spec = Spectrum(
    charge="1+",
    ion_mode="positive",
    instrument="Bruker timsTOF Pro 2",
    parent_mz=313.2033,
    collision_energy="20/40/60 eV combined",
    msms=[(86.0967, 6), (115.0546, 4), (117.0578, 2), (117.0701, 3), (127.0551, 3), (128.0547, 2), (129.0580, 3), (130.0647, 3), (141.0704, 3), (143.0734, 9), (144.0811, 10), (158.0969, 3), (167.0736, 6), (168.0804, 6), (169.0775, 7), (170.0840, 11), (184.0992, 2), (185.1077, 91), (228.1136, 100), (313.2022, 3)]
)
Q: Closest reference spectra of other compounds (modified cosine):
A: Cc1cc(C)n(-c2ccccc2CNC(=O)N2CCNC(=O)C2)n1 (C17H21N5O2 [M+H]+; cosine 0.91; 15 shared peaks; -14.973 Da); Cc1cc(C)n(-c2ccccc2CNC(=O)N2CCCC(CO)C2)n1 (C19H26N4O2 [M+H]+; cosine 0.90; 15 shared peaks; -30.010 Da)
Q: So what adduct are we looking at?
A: [M+H]+
Q: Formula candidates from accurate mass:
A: C16H29N2O2P (-2.1 ppm), C18H24N4O (+3.2 ppm), C8H22F2N10O (+4.5 ppm), C10H28N6O3S (+5.3 ppm); 18 CHNOPSFCl formulas within 10 ppm
Q: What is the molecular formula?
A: C18H24N4O
Q: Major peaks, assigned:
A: 228.1136 C13H14N3O+; 185.1077 C12H13N2+; 170.0840 C11H10N2+; 169.0775 C11H9N2+; 168.0804 C12H10N+; 167.0736 C12H9N+; 86.0967 C5H12N+
Q: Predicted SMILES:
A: Cc1cc(C)n(-c2ccccc2CNC(=O)N(C)C2CCC2)n1
